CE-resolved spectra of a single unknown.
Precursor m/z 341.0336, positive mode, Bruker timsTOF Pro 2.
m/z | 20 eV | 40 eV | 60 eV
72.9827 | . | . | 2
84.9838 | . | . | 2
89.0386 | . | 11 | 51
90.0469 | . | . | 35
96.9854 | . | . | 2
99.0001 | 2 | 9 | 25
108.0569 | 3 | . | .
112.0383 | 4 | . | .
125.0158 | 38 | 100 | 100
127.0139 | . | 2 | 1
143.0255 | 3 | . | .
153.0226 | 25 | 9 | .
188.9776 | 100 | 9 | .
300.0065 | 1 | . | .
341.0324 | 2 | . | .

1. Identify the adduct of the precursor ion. [M+H]+
2. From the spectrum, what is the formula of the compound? C12H12ClF3N2O2S
3. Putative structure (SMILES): Cc1ccc(Cl)c(S(=O)(=O)N(CCC#N)CC(F)(F)F)c1
